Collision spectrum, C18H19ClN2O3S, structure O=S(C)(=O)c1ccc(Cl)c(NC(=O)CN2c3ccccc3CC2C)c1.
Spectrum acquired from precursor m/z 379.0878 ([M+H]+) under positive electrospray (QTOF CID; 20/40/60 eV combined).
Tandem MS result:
91.055 Th, 2 / 117.058 Th, 9 / 118.065 Th, 16 / 130.066 Th, 10 / 131.073 Th, 15 / 146.097 Th, 100 / 379.088 Th, 13
CCS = 189.7
